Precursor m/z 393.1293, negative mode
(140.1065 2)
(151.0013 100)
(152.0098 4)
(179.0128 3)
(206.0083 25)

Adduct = [M+HCOO]-
Neutral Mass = 348.1308
Formula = C18H21FN2O2S
Rdbe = 9
Smiles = CC1C(O)CC2CCC1N2C(=O)NCc1cc2cc(F)ccc2s1
Name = N-[(5-fluoro-1-benzothiophen-2-yl)methyl]-3-hydroxy-2-methyl-8-azabicyclo[3.2.1]octane-8-carboxamide
Instrument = Bruker timsTOF Pro 2
Collision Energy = 40 eV
Ccs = 206.6
